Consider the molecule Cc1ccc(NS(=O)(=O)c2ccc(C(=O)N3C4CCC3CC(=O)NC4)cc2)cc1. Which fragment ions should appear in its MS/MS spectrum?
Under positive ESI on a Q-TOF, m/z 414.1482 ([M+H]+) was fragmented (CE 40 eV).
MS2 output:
77.0391:2[C6H5+] 79.0547:4[C6H7+] 82.0655:10[C5H8N+] 104.0261:2 106.0656:26[C7H8N+] 107.0733:73[C7H9N+] 123.0923:5[C7H11N2+] 167.0733:12 182.0965:13[C13H12N+] 202.1104:5[C12H14N2O+] 210.0914:100[C14H12NO+] 226.1106:3 227.0945:4[C14H13NO2+] 244.1213:5[C14H16N2O2+] 274.0532:11[C14H12NO3S+] 372.1379:5[C19H22N3O3S+]
